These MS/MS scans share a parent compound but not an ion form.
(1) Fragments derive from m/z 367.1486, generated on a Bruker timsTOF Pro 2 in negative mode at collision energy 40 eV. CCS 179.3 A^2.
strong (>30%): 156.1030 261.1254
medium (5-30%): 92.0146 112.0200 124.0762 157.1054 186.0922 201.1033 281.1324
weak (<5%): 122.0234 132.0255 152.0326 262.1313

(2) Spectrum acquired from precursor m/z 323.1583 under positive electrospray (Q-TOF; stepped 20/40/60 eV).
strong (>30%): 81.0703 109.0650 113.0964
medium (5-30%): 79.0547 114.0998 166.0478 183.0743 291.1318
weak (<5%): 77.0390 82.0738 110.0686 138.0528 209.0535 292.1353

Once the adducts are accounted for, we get 322.1504 from 367.1486 as [M+HCOO]-, 322.1510 from 323.1583 as [M+H]+.
Molecular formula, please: C14H21F3N2O3. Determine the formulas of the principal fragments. from the [M+HCOO]- precursor, 201.1033 C12H13N2O-; 156.1030 C8H14NO2-; 124.0762 C7H10NO-; 112.0200 C5H3FNO-; 92.0146 C5H2NO-. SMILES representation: COC1(C(=O)N2CC(C(N)=O)C(C(F)(F)F)C2)CCCCC1.
